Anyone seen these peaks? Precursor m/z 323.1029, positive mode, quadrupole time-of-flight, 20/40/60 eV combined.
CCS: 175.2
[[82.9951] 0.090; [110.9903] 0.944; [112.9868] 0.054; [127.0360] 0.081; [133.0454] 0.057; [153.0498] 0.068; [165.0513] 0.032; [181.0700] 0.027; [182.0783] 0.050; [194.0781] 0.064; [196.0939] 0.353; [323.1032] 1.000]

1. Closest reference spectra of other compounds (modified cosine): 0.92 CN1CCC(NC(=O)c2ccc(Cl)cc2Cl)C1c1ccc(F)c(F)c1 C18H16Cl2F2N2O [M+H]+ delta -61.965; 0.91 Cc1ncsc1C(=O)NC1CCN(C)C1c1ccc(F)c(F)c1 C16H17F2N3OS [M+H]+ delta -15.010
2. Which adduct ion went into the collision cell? [M+H]+
3. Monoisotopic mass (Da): 322.0951
4. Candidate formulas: C16H16F2N2OS (+1.5 ppm), C15H18ClF3O2 (+2.7 ppm), C9H20ClFN2O7 (+4.1 ppm), C11H19FN4O2S2 (+7.1 ppm), C14H10N8O2 (+9.2 ppm); 72 CHNOPSFCl formulas within 10 ppm
5. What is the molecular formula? C16H16F2N2OS
6. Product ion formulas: 196.0939 C11H12F2N+, 194.0781 C11H10F2N+, 127.0360 C7H5F2+, 110.9903 C5H3OS+, 82.9951 C4H3S+
7. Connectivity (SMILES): CN1CCC(NC(=O)c2ccsc2)C1c1ccc(F)c(F)c1
